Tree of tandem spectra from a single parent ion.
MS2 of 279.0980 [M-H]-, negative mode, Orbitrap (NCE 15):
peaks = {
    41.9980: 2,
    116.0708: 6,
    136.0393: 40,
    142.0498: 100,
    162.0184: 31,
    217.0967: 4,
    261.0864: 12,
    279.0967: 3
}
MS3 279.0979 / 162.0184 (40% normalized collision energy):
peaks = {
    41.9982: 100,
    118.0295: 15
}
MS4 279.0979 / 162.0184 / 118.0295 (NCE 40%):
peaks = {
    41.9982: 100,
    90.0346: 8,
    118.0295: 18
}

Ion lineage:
C13H15N2O5-, minus C5H11NO2 gives C8H4NO3-, minus CO2 gives C7H4NO-
Formula: C13H16N2O5
Class: Amino acids, peptides, and analogues
Smiles: CC(C)C(NC(=O)Nc1ccccc1C(=O)O)C(=O)O
